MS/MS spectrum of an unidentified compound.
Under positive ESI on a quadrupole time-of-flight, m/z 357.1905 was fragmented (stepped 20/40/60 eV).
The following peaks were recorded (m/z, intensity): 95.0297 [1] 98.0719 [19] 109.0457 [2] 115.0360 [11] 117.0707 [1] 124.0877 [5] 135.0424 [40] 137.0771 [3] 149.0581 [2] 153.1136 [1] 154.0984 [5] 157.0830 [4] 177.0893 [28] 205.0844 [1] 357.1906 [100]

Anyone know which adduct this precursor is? [M+H]+
Give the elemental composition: C17H23F3N4O
Write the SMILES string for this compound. Cc1nc(C)n(C2CN(C(=O)C3C4CCC(CC4)C3C(F)(F)F)C2)n1
